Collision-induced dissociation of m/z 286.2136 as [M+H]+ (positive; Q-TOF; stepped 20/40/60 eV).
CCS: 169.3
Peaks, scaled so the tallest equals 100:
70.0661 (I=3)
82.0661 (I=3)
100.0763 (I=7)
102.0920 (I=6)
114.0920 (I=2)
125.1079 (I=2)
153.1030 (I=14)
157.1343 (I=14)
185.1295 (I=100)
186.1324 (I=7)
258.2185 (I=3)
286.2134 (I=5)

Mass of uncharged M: 285.2052. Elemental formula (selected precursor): C14H28N3O3+. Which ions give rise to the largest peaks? 258.2185 C13H28N3O2+; 185.1295 C9H17N2O2+; 157.1343 C8H17N2O+; 153.1030 C8H13N2O+; 102.0920 C5H12NO+; 100.0763 C5H10NO+. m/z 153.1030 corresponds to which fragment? C8H13N2O+. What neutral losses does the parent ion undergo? CO (carbon monoxide) to 258.2185. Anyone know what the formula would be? C14H27N3O3. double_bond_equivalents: 3. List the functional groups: amide; lactam; methoxy; tertiary amine; piperazine. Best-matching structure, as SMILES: COCCN1CCN(C(C)C(=O)N(C)C(C)C)CC1=O.
